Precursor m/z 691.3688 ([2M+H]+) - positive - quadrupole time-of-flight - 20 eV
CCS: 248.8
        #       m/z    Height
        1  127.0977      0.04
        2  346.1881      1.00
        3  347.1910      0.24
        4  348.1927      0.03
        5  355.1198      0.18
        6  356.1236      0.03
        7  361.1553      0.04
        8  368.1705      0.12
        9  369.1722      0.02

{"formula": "C17H23N5O3", "fragments": "346.1881 C17H24N5O3+, 127.0977 C5H11N4+", "groups": "urea, benzene ring", "name": "3-[2-(1,3-dioxaindan-5-yl)-2-methylpropyl]-1-[1-(4-methyl-4H-1,2,4-triazol-3-yl)ethyl]urea", "smiles": "CC(NC(=O)NCC(C)(C)c1ccc2c(c1)OCO2)c1nncn1C"}
